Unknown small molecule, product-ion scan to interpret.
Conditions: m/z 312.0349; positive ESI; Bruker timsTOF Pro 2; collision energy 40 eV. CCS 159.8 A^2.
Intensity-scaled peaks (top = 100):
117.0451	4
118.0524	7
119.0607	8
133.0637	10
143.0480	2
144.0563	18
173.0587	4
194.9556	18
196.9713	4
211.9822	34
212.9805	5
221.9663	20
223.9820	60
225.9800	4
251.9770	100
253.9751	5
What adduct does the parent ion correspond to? [M+H]+. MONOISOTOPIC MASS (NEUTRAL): 311.0269. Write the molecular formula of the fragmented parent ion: C12H15BrN3O2+. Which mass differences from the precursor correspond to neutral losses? C4H8O2 (C4H8O2) to 223.9820. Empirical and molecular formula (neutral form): C12H14BrN3O2. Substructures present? amide, pyridine, aryl bromide. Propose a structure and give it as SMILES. CC(C)OCC(=O)Nc1ncc2[nH]ccc2c1Br.
